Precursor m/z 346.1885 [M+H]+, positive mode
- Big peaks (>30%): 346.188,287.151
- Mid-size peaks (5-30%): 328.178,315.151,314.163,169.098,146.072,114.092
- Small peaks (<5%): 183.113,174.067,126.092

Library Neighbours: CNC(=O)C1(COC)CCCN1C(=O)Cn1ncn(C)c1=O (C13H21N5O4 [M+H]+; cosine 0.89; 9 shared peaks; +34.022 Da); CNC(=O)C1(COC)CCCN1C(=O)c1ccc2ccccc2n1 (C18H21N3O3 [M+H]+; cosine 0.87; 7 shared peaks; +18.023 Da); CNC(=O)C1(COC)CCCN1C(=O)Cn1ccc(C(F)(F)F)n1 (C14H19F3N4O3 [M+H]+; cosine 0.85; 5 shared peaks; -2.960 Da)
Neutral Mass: 345.1801
Candidate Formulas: C10H29ClN7O2P (+1.0 ppm), C16H31Cl2F2N (+3.1 ppm), C17H23N5O3 (+3.3 ppm), C14H27N5O3S (-6.5 ppm), C11H28ClN5O5 (+9.6 ppm); 37 CHNOPSFCl formulas within 10 ppm
Formula: C17H23N5O3
Fragments: 314.163 C16H20N5O2+; 287.151 C15H19N4O2+; 146.072 C8H8N3+
Rdbe: 9
Smiles: CNC(=O)C1(COC)CCCN1C(=O)Cn1nc(C)c2cccnc21
Instrument: Bruker timsTOF Pro 2
Collision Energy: 20 eV
Ccs: 177.0
